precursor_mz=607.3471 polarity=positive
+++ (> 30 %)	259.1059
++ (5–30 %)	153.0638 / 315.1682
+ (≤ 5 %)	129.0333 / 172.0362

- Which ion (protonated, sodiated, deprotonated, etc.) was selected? [2M+Na]+
- what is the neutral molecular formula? C16H24N2O3
- Can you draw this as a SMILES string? CC(C)(C)Oc1ccccc1CNC(=O)N1CCOCC1
- Instrument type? Bruker timsTOF Pro 2
- Which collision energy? 60 eV
- Collision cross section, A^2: 237.3
